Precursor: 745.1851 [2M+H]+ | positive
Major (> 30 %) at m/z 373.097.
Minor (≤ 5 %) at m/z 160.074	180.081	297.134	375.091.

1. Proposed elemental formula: C17H16N4O4S
2. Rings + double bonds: 12
3. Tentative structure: O=S(=O)(Nc1cccc(-n2cnnc2)c1)c1ccc2c(c1)OCCCO2
4. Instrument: Bruker timsTOF Pro 2
5. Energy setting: 40 eV
6. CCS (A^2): 274.1
